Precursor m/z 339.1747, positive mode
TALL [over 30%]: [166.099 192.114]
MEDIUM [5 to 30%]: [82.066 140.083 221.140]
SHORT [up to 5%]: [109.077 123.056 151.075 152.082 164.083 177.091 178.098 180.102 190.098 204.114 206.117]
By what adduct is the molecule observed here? [M+H]+
Assigned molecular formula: C15H20F2N6O
Which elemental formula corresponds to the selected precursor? C15H21F2N6O+
Key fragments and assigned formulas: 221.140 C11H17N4O+; 192.114 C10H14N3O+; 166.099 C8H12N3O+; 140.083 C6H10N3O+; 82.066 C5H8N+
Double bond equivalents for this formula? 8
Assigned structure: COc1cc(C)nc(N2CCN(Cc3nccn3C(F)F)CC2)n1
So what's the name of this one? 2-(4-{[1-(difluoromethyl)-1H-imidazol-2-yl]methyl}piperazin-1-yl)-4-methoxy-6-methylpyrimidine
Which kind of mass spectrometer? Bruker timsTOF Pro 2
Energy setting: 40 eV
CCS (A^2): 179.5
